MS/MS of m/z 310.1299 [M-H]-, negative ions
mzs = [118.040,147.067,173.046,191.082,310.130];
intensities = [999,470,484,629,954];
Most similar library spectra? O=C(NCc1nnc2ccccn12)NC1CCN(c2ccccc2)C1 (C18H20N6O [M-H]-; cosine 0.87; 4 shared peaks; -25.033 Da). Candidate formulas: C8H18F5N5O2 (-2.9 ppm), C16H17N5O2 (-3.4 ppm), C14H16F3N5 (+4.5 ppm); 14 CHNOPSFCl formulas within 5 ppm. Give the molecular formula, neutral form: C16H17N5O2. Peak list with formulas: 191.082 C10H11N2O2-, 173.046 C8H5N4O-, 147.067 C7H7N4-, 118.040 C6H4N3-. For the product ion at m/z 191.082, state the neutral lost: C6H5N3. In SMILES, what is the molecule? COc1ccc(CNC(=O)NCc2nnc3ccccn23)cc1. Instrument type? Orbitrap ID-X. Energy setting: NCE 20%.
